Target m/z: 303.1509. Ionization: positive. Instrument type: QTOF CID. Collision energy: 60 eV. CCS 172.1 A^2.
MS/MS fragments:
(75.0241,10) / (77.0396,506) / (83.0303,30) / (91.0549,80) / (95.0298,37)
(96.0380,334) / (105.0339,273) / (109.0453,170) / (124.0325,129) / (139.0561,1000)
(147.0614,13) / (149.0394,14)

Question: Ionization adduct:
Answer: [M+H]+
Question: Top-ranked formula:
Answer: C17H19FN2O2
Question: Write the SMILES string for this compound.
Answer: COc1ccc(CN2CCC(Oc3ccncc3)C2)cc1F
